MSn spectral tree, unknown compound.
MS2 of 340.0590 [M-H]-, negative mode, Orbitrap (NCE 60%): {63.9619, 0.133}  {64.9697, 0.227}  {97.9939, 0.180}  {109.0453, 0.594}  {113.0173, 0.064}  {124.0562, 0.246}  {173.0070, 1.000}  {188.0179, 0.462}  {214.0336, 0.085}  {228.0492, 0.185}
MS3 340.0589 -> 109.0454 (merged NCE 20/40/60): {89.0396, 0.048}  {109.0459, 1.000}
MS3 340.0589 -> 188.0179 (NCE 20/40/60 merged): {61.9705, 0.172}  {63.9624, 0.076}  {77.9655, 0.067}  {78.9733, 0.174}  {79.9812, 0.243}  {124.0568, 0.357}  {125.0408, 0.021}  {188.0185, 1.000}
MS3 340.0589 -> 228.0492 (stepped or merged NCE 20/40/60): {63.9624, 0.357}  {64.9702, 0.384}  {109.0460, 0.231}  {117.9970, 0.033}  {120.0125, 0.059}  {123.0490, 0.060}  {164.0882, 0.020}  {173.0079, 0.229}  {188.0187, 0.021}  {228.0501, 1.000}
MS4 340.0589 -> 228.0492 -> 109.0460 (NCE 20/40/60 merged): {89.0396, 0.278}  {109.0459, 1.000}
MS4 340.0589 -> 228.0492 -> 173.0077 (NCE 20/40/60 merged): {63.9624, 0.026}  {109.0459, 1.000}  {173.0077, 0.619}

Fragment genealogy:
C14H15FN3O2S2- -(C7H9N3O2S2)-> C7H6F-
1. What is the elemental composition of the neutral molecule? C14H16FN3O2S2
2. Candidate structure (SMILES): Cc1cc(S(=O)(=O)NC2CCN(c3nccs3)C2)ccc1F
